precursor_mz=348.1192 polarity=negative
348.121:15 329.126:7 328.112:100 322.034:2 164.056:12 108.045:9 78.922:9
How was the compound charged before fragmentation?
[M-H]-
Monoisotopic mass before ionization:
349.1260
Possible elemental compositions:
C17H20FN3O2S (+1.3 ppm), C10H17F2N9OS (+5.7 ppm), C11H21Cl2N9 (-9.2 ppm); 76 CHNOPSFCl formulas within 10 ppm
Candidate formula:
C17H20FN3O2S
Major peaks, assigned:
328.112 C17H18N3O2S-; 108.045 C6H6NO-
Proposed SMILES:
Cn1ccc(C(=O)NCC2CC(F)CN2Cc2cccs2)cc1=O
Which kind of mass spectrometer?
Bruker timsTOF Pro 2
Energy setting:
20/40/60 eV combined
CCS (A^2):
187.3
